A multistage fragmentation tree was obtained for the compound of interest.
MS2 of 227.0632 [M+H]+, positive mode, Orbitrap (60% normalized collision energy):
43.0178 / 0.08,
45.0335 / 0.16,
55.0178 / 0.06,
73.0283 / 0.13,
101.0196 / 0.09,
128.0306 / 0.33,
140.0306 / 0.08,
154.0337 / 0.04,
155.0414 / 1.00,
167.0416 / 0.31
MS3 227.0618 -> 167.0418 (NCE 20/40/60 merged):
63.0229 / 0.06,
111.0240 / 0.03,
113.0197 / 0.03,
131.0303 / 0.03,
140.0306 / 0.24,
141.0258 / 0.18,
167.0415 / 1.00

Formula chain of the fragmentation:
C10H9F2N2O2+ -(C2H4O2)-> C8H5F2N2+
Which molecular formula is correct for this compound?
C10H8F2N2O2
Structure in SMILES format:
C(=O)(O)CCn1cnc2cc(F)c(F)cc21
